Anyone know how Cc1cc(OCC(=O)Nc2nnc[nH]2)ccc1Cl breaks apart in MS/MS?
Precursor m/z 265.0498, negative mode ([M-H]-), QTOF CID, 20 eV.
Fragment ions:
[265.0506,83] (C11H10ClN4O2-), [222.0444,3], [207.0443,100] (C9H8ClN4-), [181.0061,3] (C9H6ClO2-), [141.0112,47] (C7H6ClO-), [123.0308,68] (C4H3N4O-), [109.0155,3] (C3HN4O-), [83.0363,3] (C2H3N4-)
